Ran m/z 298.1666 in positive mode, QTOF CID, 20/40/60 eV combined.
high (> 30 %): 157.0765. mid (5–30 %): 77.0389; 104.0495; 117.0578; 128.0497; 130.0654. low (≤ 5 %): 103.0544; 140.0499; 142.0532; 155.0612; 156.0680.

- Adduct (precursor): [M+H]+
- Formula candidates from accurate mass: C8H21ClFN9 (+0.3 ppm), C16H19N5O (+1.2 ppm), C12H24FNO6 (+1.9 ppm), C13H20FN5O2 (-2.6 ppm), C14H24N3O2P (-4.3 ppm); 18 CHNOPSFCl formulas within 10 ppm
- From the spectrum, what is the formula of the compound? C16H19N5O
- Identify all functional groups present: benzene ring, pyrazole
- Deduced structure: CC(C)Cc1nnc(NCc2cnn(-c3ccccc3)c2)o1
- Which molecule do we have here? 5-(2-methylpropyl)-N-[(1-phenyl-1H-pyrazol-4-yl)methyl]-1,3,4-oxadiazol-2-amine
